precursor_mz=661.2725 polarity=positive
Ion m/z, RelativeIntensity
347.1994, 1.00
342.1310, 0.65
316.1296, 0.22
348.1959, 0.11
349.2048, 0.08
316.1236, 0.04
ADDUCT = [2M+Na]+
FORMULA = C17H21NO5
INSTRUMENT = Bruker timsTOF Pro 2
COLLISION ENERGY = 20 eV
CCS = 242.9
